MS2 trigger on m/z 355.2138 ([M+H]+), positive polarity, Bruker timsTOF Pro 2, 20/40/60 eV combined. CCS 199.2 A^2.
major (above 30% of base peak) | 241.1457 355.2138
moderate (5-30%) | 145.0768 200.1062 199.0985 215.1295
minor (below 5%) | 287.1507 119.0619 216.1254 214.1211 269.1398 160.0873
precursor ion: C20H27N4O2+
formula: C20H26N4O2
smiles: CC(OC1CCCC1)C(=O)Nc1ccc(-c2nnc3n2CCCC3)cc1
